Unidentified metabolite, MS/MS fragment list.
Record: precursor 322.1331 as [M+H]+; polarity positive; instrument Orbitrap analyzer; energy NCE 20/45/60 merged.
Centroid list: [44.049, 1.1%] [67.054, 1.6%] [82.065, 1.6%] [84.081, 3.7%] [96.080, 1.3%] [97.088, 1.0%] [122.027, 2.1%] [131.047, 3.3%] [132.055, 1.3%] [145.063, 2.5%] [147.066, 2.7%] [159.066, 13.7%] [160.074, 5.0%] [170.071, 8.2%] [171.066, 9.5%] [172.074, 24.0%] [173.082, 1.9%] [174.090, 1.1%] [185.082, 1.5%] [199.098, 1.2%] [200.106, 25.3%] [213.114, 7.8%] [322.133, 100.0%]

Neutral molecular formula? C14H19N5O2S. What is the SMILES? CN(C1CCCN(c2ncnc3cnccc23)C1)S(C)(=O)=O.
